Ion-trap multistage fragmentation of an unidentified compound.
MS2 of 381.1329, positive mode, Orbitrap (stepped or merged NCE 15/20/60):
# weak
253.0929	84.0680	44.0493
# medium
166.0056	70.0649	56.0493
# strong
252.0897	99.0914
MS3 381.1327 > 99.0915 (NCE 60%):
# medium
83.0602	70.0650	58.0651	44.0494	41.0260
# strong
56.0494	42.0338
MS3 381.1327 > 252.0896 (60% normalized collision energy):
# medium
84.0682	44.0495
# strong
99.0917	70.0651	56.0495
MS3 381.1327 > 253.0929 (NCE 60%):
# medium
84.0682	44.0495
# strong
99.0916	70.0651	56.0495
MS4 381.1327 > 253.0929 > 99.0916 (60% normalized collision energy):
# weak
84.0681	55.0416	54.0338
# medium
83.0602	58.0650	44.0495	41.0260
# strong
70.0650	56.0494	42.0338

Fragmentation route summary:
C17H22ClN4O4+ -(C12H11ClN2O4)-> C5H11N2+
C17H22ClN4O4+ -(C5H7NO3)-> C12H15ClN3O+
1. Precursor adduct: [M+H]+
2. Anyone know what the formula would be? C17H21ClN4O4
3. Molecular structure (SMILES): CCOC(=O)CNC(=O)N1CCN(Cc2nc3ccc(Cl)cc3o2)CC1
4. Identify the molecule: ETHYL 2-({4-[(6-CHLORO-1,3-BENZOXAZOL-2-YL)METHYL]PIPERAZINE-1-CARBONYL}AMINO)ACETATE
